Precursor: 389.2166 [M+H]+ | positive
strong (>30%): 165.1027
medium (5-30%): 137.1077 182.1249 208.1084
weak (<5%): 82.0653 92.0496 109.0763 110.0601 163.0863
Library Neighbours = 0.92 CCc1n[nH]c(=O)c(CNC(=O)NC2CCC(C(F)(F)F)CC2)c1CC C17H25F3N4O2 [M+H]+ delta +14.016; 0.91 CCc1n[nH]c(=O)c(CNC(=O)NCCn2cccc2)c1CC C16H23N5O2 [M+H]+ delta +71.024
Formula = C18H27F3N4O2
Smiles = C1CCCC(C(NC(=O)NCc2c(CC)c(CC)n[nH]c2=O)C(F)(F)F)C1
Name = 1-(1-cyclohexyl-2,2,2-trifluoroethyl)-3-[(5,6-diethyl-3-oxo-2,3-dihydropyridazin-4-yl)methyl]urea
Instrument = Bruker timsTOF Pro 2
Collision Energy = 40 eV
Ccs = 195.2
